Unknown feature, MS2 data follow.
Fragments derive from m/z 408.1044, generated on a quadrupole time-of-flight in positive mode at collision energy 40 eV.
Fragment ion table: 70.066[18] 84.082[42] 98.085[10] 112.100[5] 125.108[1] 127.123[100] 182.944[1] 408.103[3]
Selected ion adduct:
[M+H]+
What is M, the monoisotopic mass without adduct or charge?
407.0957
Single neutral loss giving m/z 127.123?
C10H8BrN3O2
What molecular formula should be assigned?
C17H22BrN5O2
SMILES:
N1(CC)CCN(CC(=O)NCc2noc(-c3cccc(Br)c3)n2)CC1
